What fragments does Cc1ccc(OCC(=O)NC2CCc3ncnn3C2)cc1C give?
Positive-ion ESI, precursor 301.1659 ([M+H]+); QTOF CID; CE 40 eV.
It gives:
mz  Abund
83.0477  183
95.0608  60
96.0558  328
98.0601  192
105.0700  180
107.0858  71
110.0708  42
120.0560  454
121.0631  247
122.0717  1000
135.0805  212
137.0828  473
139.0956  44
140.0822  70
151.0989  44
301.1651  41
